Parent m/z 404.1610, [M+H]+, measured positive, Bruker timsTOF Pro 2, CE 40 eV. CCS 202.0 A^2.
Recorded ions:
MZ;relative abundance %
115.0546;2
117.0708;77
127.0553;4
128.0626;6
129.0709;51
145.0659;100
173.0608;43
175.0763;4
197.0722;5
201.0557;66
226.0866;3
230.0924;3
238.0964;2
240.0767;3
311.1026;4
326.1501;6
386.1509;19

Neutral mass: 403.1532. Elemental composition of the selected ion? C23H22N3O4+. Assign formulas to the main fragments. 201.0557 C12H9O3+; 173.0608 C11H9O2+; 145.0659 C10H9O+; 129.0709 C10H9+; 117.0708 C9H9+. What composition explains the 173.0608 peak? C11H9O2+. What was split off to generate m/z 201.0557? C11H13N3O. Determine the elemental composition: C23H21N3O4. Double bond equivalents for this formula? 15. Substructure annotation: amide; benzene ring; pyrazole. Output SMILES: Cc1cc(C)c2oc(C(=O)Nc3c(C)n(C)n(-c4ccccc4)c3=O)cc(=O)c2c1. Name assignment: N-(1,5-dimethyl-3-oxo-2-phenyl-2,3-dihydro-1H-pyrazol-4-yl)-6,8-dimethyl-4-oxo-4H-chromene-2-carboxamide.
